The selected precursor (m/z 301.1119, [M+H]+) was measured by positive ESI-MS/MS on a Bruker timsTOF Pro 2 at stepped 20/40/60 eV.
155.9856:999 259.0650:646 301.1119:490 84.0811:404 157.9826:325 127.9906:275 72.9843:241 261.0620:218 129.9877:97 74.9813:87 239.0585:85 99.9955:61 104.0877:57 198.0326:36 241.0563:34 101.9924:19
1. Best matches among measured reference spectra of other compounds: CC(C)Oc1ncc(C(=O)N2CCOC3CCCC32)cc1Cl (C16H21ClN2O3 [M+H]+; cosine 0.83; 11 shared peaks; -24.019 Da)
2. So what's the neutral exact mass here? 300.1041
3. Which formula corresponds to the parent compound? C14H18ClFN2O2
4. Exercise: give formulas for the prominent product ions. 259.0650 C11H13ClFN2O2+, 239.0585 C11H12ClN2O2+, 155.9856 C6H3ClNO2+, 104.0877 C5H11FN+, 84.0811 C5H10N+
5. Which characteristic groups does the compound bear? amide; pyridine; piperidine; aryl chloride
6. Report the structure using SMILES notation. CC(C)Oc1ncc(C(=O)N2CCCC(F)C2)cc1Cl
